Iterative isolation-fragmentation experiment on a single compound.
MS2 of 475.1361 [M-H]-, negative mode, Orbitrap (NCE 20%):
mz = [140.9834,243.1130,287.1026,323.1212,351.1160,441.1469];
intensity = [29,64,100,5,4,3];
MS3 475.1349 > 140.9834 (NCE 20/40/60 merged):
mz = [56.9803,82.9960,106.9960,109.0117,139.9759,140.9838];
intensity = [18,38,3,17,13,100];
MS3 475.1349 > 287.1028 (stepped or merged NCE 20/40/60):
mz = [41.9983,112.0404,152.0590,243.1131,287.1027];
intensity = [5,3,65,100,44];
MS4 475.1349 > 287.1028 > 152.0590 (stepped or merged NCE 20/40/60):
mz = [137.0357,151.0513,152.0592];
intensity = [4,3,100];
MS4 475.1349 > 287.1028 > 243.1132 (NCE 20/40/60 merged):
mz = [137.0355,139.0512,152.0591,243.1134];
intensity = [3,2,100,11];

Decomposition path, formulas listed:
C23H27N2O5S2- -(C17H22N2O5)-> C6H5S2-
C23H27N2O5S2- -(C8H12OS2)-> C15H15N2O4- -(CO2)-> C14H15N2O2-
Composition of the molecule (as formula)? C23H28N2O5S2
What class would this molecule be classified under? Amino acids, peptides, and analogues
SMILES: CCOC(=O)C(CCc1ccccc1)NC1CSC(c2cccs2)CN(CC(=O)O)C1=O
Identify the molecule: Temocapril
